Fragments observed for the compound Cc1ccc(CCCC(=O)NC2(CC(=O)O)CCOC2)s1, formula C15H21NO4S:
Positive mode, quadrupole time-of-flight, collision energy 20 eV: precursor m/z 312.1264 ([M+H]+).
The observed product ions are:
strong (>30%): 167.0529 [C9H11OS+] 312.1270 [C15H22NO4S+]
medium (5-30%): 129.0549 [C6H9O3+] 146.0816 [C6H12NO3+]
weak (<5%): 139.0580 [C8H11S+] 149.0422 [C9H9S+] 294.1166 [C15H20NO3S+]
